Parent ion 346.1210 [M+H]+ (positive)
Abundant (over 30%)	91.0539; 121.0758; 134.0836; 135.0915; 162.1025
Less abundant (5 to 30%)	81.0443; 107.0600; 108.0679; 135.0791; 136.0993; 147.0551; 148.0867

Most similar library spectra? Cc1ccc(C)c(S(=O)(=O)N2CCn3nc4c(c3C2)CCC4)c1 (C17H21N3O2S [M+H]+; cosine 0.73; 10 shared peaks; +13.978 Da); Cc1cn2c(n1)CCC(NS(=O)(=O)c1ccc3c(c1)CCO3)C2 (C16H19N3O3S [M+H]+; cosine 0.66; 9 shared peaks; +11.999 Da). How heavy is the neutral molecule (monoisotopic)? 345.1147. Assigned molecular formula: C17H19N3O3S. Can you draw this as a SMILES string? C1CN(S(=O)(=O)c2ccc(C(C)=O)cc2)Cc2cc(C3CC3)nn21. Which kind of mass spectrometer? Orbitrap ID-X. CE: 60% (normalized).
